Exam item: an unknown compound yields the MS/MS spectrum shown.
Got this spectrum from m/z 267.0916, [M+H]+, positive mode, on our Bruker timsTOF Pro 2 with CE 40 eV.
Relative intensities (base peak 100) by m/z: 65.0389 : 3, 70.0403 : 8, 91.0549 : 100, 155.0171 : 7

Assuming [M+H]+, subtracting the adduct gives 267.0916 - 1.0073 = 266.0843 Da for the neutral.
Mass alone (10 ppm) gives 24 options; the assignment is C11H14N4O2S, error +2.2 ppm, RDBE 7.
Major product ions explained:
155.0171 C7H7O2S+, loss of C4H8N4
91.0549 C7H7+, loss of C4H8N4O2S
70.0403 C2H4N3+, loss of C9H11NO2S
Compound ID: 4-methyl-N-[2-(1H-1,2,4-triazol-1-yl)ethyl]benzene-1-sulfonamide; molecular formula C11H14N4O2S; SMILES Cc1ccc(S(=O)(=O)NCCn2cncn2)cc1
